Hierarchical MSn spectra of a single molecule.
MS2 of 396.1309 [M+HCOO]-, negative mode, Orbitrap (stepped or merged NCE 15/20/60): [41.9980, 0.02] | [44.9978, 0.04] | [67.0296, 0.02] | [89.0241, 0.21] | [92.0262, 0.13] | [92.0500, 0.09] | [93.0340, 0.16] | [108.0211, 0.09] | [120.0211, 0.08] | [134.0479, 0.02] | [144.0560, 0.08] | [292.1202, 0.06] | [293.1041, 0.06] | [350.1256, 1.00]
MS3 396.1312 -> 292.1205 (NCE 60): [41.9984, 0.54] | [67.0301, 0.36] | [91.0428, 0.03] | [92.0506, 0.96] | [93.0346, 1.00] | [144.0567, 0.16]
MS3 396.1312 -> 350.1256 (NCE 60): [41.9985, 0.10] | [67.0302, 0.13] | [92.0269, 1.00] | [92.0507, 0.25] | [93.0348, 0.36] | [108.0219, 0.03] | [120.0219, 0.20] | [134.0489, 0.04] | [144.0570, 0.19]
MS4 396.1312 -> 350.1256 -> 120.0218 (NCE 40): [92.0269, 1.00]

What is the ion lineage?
C19H18N5O5- -(CH2O2)-> C18H16N5O3- -(C11H12N5O)-> C7H4O2-
Formula	C18H17N5O3
Smiles	NC(=O)COc1ccc(C(=O)NCc2ccnc(-n3ccnc3)c2)cc1
